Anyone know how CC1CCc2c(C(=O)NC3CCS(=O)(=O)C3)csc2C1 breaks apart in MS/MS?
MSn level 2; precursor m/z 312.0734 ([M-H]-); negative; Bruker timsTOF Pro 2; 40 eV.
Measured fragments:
63.964 (26, O2S-), 78.987 (69, CH3O2S-), 151.059 (100, C9H11S-), 194.064 (4, C10H12NOS-), 220.081 (26, C12H14NOS-)
Collision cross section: 176.2
